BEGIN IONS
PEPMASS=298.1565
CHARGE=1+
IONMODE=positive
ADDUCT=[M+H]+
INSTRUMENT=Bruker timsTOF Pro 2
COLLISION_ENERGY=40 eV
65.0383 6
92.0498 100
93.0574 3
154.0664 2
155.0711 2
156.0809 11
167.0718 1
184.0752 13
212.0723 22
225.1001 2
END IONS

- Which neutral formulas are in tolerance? C14H20FN3O3 (+1.2 ppm), C11H25Cl2N5 (+1.8 ppm), C17H19N3O2 (+5.0 ppm), C14H23ClF3N (+7.1 ppm); 21 CHNOPSFCl formulas within 10 ppm
- So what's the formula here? C17H19N3O2
- Label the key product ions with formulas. 212.0723 C13H10NO2+, 184.0752 C12H10NO+, 156.0809 C11H10N+, 92.0498 C6H6N+, 65.0383 C5H5+
- Canonical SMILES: NC1CCN(C(=O)c2ccc(OCc3ccccn3)cc2)C1
